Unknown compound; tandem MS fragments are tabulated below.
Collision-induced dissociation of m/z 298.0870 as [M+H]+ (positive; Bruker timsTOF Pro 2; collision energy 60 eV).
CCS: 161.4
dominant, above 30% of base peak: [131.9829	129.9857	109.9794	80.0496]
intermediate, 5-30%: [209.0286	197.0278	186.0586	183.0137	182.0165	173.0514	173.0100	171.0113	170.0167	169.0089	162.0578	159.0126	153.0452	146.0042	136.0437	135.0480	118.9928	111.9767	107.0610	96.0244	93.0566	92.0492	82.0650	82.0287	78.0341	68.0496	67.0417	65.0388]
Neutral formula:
C12H13ClFN5O
Write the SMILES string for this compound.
n1n[nH]cc1C1CN(c2ncc(Cl)cc2F)CC1OC
